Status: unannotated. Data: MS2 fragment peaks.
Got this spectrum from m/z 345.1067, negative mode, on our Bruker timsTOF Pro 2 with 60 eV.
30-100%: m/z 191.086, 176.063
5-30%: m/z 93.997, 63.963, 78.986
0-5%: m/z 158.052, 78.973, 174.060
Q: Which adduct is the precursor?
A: [M-H]-
Q: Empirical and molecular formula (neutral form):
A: C13H22N4O3S2
Q: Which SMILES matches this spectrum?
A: CC(NC(=O)NC1CCCCC1NS(C)(=O)=O)c1nccs1
Q: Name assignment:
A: 1-(2-methanesulfonamidocyclohexyl)-3-[1-(1,3-thiazol-2-yl)ethyl]urea
